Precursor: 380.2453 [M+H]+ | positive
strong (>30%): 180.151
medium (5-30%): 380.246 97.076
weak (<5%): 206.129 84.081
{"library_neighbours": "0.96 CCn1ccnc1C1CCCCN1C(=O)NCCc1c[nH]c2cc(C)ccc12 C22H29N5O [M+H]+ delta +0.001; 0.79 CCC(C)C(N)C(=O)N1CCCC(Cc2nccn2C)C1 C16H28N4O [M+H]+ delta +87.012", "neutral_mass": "379.2372", "candidate_formulas": "C22H29N5O (+2.1 ppm), C16H31F2N5O3 (-3.9 ppm), C18H35ClFN3O2 (-5.7 ppm), C14H30FN7O4 (+9.7 ppm); 25 CHNOPSFCl formulas within 10 ppm", "formula": "C22H29N5O", "smiles": "n1ccn(CC)c1C1CCCCN1C(=O)NCCc1c[nH]c2cccc(C)c12", "instrument": "Bruker timsTOF Pro 2", "collision_energy": "20 eV", "ccs": "183.7"}
